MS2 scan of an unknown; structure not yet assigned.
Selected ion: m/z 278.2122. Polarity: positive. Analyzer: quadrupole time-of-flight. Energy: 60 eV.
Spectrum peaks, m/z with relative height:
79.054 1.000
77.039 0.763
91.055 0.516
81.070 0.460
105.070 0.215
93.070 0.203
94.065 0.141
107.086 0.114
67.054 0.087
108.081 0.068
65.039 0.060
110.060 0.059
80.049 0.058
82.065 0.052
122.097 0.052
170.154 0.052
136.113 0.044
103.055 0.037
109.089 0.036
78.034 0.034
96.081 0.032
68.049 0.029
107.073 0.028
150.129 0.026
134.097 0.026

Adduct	[M+H]+
Neutral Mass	277.2042
Precursor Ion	C17H28NO2+
Fragments	107.086 C8H11+, 105.070 C8H9+, 94.065 C6H8N+, 93.070 C7H9+, 91.055 C7H7+, 81.070 C6H9+, 79.054 C6H7+, 77.039 C6H5+
Formula	C17H27NO2
Rdbe	5
Groups	amide, alcohol, piperidine
Smiles	C1CC2(CCC(O)CC2)CCN1C(=O)C1CC1C1CC1
